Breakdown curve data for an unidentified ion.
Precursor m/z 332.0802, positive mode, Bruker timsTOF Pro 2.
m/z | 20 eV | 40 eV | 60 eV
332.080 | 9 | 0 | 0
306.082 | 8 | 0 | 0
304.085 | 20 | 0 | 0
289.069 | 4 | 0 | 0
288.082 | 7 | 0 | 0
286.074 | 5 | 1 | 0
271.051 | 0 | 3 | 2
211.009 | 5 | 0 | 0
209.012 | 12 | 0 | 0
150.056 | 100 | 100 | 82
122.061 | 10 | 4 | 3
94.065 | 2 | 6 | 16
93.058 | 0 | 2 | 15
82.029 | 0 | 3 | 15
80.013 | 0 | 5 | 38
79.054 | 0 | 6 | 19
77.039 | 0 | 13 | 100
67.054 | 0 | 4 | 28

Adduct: [M+H]+
Fragments: 304.085 C15H15ClN3O2+; 209.012 C9H6ClN2O2+; 122.061 C7H8NO+; 94.065 C6H8N+; 93.058 C6H7N+; 82.029 C4H4NO+; 80.013 C4H2NO+; 79.054 C6H7+
Formula: C16H14ClN3O3
Smiles: COc1c(Cl)cccc1-c1noc(-c2noc3c2CCCC3)n1
